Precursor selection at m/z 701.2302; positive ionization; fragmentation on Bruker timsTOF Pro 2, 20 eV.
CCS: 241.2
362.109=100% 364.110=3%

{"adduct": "[2M+Na]+", "neutral_mass": "339.1195", "formula": "C16H16F3N3O2", "precursor_ion": "C32H32F6N6NaO4+"}
